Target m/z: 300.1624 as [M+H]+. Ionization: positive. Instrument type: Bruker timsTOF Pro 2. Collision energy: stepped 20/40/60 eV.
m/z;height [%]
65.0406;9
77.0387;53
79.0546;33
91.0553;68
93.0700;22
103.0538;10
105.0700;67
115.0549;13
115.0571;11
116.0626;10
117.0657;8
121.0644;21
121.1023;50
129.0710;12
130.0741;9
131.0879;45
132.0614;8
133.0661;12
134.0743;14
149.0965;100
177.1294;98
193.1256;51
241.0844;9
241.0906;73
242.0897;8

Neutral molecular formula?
C15H25NO3S
Identify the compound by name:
4-ethoxy-2-methyl-N,5-bis(propan-2-yl)benzene-1-sulfonamide
SMILES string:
CCOc1cc(C)c(S(=O)(=O)NC(C)C)cc1C(C)C
